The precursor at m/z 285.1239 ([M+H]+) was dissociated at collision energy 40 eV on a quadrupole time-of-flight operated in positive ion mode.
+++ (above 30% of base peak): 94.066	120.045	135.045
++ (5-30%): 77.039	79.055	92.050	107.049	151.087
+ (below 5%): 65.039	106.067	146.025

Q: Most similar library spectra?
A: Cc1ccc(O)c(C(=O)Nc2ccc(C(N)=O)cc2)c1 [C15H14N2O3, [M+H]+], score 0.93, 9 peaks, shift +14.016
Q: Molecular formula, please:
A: C16H16N2O3
Q: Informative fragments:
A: 77.039 = phenyl
Q: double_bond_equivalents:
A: 10
Q: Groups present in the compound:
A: amide; phenol; benzene ring
Q: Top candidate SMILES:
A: c1cc(C)cc(C(=O)Nc2cccc(C(=O)NC)c2)c1O
